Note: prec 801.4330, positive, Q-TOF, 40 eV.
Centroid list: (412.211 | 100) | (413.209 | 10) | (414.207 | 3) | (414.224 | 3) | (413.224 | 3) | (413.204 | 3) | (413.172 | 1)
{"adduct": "[2M+Na]+", "formula": "C23H27N5O", "fragments": "412.211 C23H27N5NaO+"}
